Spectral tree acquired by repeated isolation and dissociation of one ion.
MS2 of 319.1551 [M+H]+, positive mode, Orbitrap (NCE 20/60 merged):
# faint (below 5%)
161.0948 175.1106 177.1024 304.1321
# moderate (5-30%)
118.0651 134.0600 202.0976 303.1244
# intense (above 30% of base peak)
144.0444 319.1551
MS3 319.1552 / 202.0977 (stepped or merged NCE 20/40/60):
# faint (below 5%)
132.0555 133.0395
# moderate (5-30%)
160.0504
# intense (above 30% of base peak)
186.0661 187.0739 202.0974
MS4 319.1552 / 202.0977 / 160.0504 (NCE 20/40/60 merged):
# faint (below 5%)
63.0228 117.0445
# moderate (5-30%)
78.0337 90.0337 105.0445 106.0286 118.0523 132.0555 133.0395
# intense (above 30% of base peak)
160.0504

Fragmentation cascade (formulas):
C19H19N4O+, minus C8H7N gives C11H12N3O+, minus C3H6 gives C8H6N3O+
Question: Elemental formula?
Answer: C19H18N4O
Question: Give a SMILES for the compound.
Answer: CC(C)c1nc2ccc(NC(=O)c3cccc4[nH]ccc34)cc2[nH]1
Question: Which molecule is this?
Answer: EiM08-38465
